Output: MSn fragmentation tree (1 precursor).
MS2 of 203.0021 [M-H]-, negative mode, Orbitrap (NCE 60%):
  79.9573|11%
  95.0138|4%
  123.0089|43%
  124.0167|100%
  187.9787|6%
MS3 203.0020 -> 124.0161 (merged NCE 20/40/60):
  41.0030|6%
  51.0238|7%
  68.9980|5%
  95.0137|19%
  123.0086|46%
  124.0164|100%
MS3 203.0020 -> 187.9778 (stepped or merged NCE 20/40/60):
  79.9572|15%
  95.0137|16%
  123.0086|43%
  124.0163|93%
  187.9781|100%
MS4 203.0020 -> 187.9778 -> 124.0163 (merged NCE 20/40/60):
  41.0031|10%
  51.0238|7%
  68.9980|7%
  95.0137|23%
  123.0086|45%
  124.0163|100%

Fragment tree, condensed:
C7H7O5S- -(CH3)-> C6H4O5S-
Formula: C7H8O5S
Class: Phenols / Methoxyphenols
Smiles: COc1cc(S(=O)(=O)O)ccc1O
Name: 4-hydroxy-3-methoxybenzenesulfonic acid
